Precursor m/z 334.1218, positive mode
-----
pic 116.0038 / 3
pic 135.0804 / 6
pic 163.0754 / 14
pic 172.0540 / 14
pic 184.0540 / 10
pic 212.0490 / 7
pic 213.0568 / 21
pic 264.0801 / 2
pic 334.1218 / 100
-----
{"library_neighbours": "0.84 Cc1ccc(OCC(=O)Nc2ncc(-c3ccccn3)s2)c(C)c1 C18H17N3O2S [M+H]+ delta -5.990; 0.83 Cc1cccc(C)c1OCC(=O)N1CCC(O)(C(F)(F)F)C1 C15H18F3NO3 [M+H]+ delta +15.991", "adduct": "[M+H]+", "neutral_mass": "333.1147", "candidate_formulas": "C16H19N3O3S (-0.6 ppm), C15H21ClFNO4 (+0.6 ppm), C14H21FNO5P (+1.2 ppm), C9H16FN9O2S (+4.1 ppm), C17H20NO4P (+4.6 ppm); 34 CHNOPSFCl formulas within 5 ppm", "formula": "C16H19N3O3S", "smiles": "Cc1cccc(C)c1OCC(=O)Nc1nnc(C2CCCO2)s1", "instrument": "Orbitrap ID-X", "collision_energy": "NCE 20%"}
